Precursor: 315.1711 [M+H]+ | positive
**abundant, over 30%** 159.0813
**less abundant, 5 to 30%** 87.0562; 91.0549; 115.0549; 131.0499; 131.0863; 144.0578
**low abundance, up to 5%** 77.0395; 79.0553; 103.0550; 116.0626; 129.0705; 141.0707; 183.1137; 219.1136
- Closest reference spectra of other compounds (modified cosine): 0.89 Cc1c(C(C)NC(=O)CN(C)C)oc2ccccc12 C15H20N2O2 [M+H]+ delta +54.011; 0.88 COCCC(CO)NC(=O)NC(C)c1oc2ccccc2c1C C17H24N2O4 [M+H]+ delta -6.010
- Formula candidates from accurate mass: C15H23FN2O4 (-1.2 ppm), C18H22N2O3 (+2.5 ppm), C16H24F2N2S (+3.2 ppm), C14H28ClFO4 (-7.0 ppm), C13H20F2N6O (-9.0 ppm); 35 CHNOPSFCl formulas within 10 ppm
- From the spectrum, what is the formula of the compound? C18H22N2O3
- Diagnostic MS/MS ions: 77.0395 = phenyl
- Give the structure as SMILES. Cc1c(C(C)NC(=O)NC2C=CC(CO)C2)oc2ccccc12
- Which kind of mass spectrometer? Bruker timsTOF Pro 2
- Collision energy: stepped 20/40/60 eV
- Collision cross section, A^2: 176.0
